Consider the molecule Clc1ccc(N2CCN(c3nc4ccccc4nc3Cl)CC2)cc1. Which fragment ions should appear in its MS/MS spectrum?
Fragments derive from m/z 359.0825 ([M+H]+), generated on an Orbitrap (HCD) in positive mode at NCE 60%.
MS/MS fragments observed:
118.0651 0.229 [C8H8N+], 119.0730 0.465 [C8H9N+]
129.0448 0.280 [C8H5N2+], 130.0399 0.040
138.0106 0.034 [C7H5ClN+], 143.0605 0.088 [C9H7N2+]
147.0553 0.375, 154.0419 0.246 [C8H9ClN+]
170.0714 0.235 [C10H8N3+], 179.0373 0.069 [C9H8ClN2+]
206.0482 1.000 [C10H9ClN3+], 232.0639 0.029 [C12H11ClN3+]
